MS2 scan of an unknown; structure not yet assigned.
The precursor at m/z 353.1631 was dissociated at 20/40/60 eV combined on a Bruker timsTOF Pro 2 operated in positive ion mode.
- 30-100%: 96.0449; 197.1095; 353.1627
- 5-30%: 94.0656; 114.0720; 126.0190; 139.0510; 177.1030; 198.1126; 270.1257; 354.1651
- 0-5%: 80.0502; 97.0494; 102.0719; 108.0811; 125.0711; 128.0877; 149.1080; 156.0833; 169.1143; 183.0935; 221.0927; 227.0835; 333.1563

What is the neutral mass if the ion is [M+H]+? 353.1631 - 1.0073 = 352.1558 Da.
56 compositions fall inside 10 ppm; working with C16H21FN4O4 (+3.2 ppm; RDBE 8).
Interpretation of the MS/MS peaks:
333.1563 C16H21N4O4+, loss of hydrogen fluoride (FH)
270.1257 C12H17FN3O3+, loss of C4H5NO
227.0835 C10H12FN2O3+, loss of C6H10N2O
197.1095 C10H14FN2O+, loss of C6H8N2O3
126.0190 C5H4NO3+, loss of C11H18FN3O
114.0720 C6H9FN+, loss of C10H13N3O4
96.0449 C5H6NO+, loss of C11H16FN3O3
94.0656 C6H8N+, loss of C10H14FN3O4
Candidate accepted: COc1cc(C(=O)N(C)CC2CC(F)CN2Cc2cc(C)no2)on1, C16H21FN4O4.
